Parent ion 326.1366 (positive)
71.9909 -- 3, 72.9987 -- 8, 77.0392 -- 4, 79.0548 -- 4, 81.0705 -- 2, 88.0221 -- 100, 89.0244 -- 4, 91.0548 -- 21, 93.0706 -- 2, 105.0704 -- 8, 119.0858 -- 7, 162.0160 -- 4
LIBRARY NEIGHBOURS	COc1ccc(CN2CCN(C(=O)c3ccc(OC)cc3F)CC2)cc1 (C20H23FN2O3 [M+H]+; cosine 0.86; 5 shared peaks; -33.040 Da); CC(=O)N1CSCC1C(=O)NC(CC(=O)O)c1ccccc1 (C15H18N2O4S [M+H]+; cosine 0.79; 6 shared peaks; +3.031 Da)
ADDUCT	[M+H]+
FORMULA	C15H23N3OS2
SMILES	CN(C)c1nnc(SCC2(O)C3CC4CC(C3)CC2C4)s1
INSTRUMENT	Bruker timsTOF Pro 2
COLLISION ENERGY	60 eV
CCS	175.4
